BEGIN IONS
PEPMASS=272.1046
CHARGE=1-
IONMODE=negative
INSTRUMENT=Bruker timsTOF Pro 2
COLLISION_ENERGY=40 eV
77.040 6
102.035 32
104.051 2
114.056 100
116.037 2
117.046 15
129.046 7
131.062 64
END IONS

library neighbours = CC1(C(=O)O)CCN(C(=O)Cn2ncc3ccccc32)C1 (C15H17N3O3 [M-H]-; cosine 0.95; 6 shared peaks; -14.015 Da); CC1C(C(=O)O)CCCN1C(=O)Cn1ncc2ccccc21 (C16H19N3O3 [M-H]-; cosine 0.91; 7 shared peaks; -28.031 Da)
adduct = [M-H]-
formula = C14H15N3O3
fragments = 131.062 C8H7N2-, 129.046 C8H5N2-, 117.046 C7H5N2-, 114.056 C5H8NO2-, 102.035 C7H4N-
smiles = c1nn(CC(=O)N2CCC(C(=O)O)C2)c2ccccc12
